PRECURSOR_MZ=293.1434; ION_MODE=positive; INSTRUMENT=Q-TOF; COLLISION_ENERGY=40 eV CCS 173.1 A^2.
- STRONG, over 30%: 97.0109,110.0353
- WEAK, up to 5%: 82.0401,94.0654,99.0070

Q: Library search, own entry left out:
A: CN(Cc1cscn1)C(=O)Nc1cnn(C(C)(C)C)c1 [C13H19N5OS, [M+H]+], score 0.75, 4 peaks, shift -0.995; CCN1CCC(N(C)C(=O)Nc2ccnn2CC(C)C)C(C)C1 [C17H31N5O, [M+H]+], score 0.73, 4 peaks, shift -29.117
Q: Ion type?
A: [M+H]+
Q: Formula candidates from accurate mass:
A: C14H20N4OS (+1.2 ppm), C19H17FN2 (-5.0 ppm), C9H20F4N4S (+5.6 ppm); 23 CHNOPSFCl formulas within 10 ppm
Q: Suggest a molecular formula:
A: C14H20N4OS
Q: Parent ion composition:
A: C14H21N4OS+
Q: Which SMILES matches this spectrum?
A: CN(Cc1cccs1)C(=O)Nc1cnn(C(C)(C)C)c1
